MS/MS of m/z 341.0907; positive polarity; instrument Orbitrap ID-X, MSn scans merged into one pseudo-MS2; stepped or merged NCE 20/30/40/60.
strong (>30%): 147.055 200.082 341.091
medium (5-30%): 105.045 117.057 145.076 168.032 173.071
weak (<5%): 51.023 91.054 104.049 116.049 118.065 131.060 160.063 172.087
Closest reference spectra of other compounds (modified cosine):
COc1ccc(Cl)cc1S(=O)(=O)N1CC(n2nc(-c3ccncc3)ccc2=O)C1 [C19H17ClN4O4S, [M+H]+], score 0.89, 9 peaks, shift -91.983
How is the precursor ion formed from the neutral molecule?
[M+H]+
Monoisotopic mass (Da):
340.0839
Proposed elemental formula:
C16H13ClN6O
Which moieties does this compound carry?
pyridine; pyrimidine; aryl chloride
Structure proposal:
O=c1ccc(-c2ccncc2)nn1C1CN(c2ncc(Cl)cn2)C1
